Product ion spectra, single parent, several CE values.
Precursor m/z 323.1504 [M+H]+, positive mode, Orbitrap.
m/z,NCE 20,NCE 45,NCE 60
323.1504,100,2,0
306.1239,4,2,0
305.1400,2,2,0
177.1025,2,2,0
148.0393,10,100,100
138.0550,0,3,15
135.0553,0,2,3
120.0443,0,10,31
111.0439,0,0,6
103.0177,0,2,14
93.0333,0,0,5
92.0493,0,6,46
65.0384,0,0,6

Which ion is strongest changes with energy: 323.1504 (C18H19N4O2+) at the low end, 148.0393 (C8H6NO2+) at the high end.
Question: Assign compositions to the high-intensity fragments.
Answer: 148.0393 C8H6NO2+; 120.0443 C7H6NO+; 103.0177 C7H3O+; 92.0493 C6H6N+
Question: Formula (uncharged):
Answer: C18H18N4O2
Question: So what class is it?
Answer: Organoheterocyclic compounds > Benzimidazoles
Question: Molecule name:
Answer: Takinib
Question: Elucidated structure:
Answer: CCCn1c(NC(=O)c2cccc(C(N)=O)c2)nc2ccccc21
